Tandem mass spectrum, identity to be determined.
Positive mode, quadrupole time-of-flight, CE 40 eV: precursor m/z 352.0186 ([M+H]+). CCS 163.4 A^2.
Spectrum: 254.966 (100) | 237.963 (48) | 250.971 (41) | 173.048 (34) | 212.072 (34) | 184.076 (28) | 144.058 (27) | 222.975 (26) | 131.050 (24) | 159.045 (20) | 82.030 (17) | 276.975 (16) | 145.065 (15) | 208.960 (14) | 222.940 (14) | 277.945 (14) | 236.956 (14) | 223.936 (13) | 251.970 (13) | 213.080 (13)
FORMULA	C15H14BrNO4
SMILES	C=CCc1c(C(=O)OC)ccc(Br)c1OCc1ccon1
